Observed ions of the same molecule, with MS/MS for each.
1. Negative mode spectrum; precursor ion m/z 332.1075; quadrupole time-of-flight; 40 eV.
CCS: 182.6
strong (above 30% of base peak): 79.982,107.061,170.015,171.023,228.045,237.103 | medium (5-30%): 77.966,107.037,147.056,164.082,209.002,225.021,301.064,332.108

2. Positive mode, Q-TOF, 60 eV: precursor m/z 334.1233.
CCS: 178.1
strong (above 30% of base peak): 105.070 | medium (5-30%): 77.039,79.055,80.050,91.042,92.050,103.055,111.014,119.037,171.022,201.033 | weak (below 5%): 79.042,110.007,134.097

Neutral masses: 333.1148 from 332.1075 as [M-H]-, 333.1160 from 334.1233 as [M+H]+.
{"formula": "C16H19N3O3S", "fragments": "from the [M-H]- precursor, 237.103 C15H13N2O-; 171.023 C6H7N2O2S-; 170.015 C6H6N2O2S-; 79.982 H2NO2S-; 77.966 NO2S-", "smiles": "Cc1ccc(CN(C)C(=O)c2cc(S(N)(=O)=O)cnc2C)cc1", "name": "N,2-dimethyl-N-[(4-methylphenyl)methyl]-5-sulfamoylpyridine-3-carboxamide"}
